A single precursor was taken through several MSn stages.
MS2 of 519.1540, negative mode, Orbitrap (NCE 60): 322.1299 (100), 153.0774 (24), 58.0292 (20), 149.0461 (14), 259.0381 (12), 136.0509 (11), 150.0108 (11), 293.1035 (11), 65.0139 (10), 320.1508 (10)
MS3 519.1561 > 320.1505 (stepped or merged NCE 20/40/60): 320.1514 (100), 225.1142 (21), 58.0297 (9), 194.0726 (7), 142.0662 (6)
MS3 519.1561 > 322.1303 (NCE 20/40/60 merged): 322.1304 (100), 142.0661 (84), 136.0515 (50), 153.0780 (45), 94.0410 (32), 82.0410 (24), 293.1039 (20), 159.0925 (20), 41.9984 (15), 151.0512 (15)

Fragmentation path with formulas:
C26H24ClN6O4- -(C9H8ClNO2)-> C17H16N5O2-
adduct: [M+HCOO]-
formula: C25H23ClN6O2
name: 4-[7-(4-CHLOROPHENYL)-8-OXO-7H,8H-[1,2,4]TRIAZOLO[4,3-A]PYRAZIN-3-YL]-N-[2-(1H-INDOL-3-YL)ETHYL]BUTANAMIDE
smiles: O=C(CCCc1nnc2c(=O)n(-c3ccc(Cl)cc3)ccn12)NCCc1c[nH]c2ccccc12
